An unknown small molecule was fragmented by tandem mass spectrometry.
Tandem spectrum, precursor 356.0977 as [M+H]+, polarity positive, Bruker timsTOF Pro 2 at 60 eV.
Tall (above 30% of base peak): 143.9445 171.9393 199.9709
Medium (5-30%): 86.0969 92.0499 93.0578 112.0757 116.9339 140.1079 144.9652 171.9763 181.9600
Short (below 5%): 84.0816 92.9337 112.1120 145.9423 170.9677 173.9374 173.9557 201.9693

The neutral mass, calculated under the [M+H]+ assumption, is 356.0977 - 1.0073 = 355.0904 Da.
The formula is C15H22BrN3O2 (+2.5 ppm, RDBE 6).
MS2 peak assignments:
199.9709 C7H7BrNO+, loss of C8H16N2O
171.9393 C5H3BrNO+, loss of C10H20N2O
143.9445 C4H3BrN+, loss of C11H20N2O2
93.0578 C6H7N+, loss of C9H16BrN2O2
86.0969 C5H12N+, loss of C10H11BrN2O2
Interpreted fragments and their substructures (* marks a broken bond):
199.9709 *C(=O)c1cc(Br)cn1CC
171.9393 *C(=O)c1cc(Br)cn1*
143.9445 *c1cc(Br)cn1*
93.0578 *c1cc(*)n(CC)c1
Correct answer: O=C(NCCC(=O)N1CCCCC1)c1cc(Br)cn1CC with formula C15H22BrN3O2
